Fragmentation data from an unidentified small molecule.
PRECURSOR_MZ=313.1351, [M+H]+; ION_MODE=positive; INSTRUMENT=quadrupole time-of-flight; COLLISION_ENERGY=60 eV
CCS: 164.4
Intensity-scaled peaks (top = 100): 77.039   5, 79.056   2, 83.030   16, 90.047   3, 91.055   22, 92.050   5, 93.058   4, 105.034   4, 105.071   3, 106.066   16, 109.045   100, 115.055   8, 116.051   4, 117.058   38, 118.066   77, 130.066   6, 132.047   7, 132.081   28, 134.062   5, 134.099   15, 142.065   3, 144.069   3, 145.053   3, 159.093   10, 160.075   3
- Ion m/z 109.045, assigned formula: C7H6F+
- Product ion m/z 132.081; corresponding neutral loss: C9H8FNO2
- Any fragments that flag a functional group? 109.045 = fluorobenzyl, 105.034 = benzoyl, 77.039 = phenyl
- Proposed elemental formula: C18H17FN2O2
- Groups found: amide; lactam; benzene ring; aryl fluoride
- So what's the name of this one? 1-[2-(4-fluorophenyl)acetyl]-3-methyl-2,3,4,5-tetrahydro-1H-1,4-benzodiazepin-5-one
- Please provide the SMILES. c1cccc2c1C(=O)NC(C)CN2C(=O)Cc1ccc(F)cc1
